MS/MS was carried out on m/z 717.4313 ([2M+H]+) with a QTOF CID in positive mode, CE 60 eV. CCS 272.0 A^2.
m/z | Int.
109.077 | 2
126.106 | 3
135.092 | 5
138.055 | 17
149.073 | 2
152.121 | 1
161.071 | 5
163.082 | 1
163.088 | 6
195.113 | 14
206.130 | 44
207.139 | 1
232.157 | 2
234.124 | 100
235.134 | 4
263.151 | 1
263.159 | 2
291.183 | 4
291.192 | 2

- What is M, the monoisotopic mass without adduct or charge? 358.2117
- Which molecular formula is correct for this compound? C18H26N6O2
- Give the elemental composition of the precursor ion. C36H53N12O4+
- Formula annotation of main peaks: 291.183 C15H23N4O2+, 234.124 C12H16N3O2+, 206.130 C11H16N3O+, 195.113 C10H15N2O2+, 163.088 C9H11N2O+, 161.071 C9H9N2O+, 138.055 C7H8NO2+, 135.092 C8H11N2+
- What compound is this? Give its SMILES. CCN1C(=O)CC(C(=O)N(C)CCn2cccn2)C1c1cnn(C)c1C
